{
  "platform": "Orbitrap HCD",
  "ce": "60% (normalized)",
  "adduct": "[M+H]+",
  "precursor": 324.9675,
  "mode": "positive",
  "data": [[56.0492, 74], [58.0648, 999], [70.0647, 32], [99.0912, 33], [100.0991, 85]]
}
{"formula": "C9H13BrN2O2S2", "smiles": "CN1CCN(S(=O)(=O)c2ccc(Br)s2)CC1"}
